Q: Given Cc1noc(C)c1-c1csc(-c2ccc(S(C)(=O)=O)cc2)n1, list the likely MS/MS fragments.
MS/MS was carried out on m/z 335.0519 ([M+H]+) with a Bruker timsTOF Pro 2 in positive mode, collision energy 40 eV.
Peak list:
      m/z intensità
  85.0120         7
 112.0225        12
 113.0064        18
 139.0096         6
 154.0332        17
 173.0296         5
 182.0278        13
 186.0383         7
 187.0458        60
 199.0425         7
 213.0486         9
 214.0564        29
 252.0152        19
 256.0667       100
 266.0309        26
 276.0159         6
 278.0185         5
 293.0425         7
 305.0055        14
 335.0527        14
CCS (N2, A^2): 184.1
